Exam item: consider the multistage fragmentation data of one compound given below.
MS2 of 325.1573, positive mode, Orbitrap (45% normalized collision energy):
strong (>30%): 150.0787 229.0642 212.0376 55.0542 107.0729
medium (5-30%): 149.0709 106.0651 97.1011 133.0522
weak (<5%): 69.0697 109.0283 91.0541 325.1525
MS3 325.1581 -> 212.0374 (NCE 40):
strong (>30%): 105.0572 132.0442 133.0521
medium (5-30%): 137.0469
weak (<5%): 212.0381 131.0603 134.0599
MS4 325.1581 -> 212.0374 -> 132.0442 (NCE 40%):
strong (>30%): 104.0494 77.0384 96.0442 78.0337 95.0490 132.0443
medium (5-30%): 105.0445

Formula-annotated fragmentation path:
C16H25N2O3S+ -(C7H15N)-> C9H10NO3S+ -(CH4O2S)-> C8H6NO+
ADDUCT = [M+H]+
FORMULA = C16H24N2O3S
NAME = N-cycloheptyl-4-[methyl(methylsulfonyl)amino]benzamide
SMILES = CN(c1ccc(C(=O)NC2CCCCCC2)cc1)S(C)(=O)=O
